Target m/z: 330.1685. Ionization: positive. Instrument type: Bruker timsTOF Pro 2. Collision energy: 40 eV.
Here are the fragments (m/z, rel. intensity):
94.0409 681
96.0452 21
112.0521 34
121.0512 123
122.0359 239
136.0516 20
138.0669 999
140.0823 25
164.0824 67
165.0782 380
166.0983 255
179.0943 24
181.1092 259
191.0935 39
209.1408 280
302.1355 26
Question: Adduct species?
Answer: [M+H]+
Question: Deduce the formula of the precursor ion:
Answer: C15H20N7O2+
Question: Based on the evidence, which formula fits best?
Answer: C15H19N7O2
Question: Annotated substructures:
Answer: amide; aniline nitrogen; piperazine; pyrimidine
Question: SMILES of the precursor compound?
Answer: CCOc1ccnc(N2CCN(C(=O)c3nccnc3N)CC2)n1
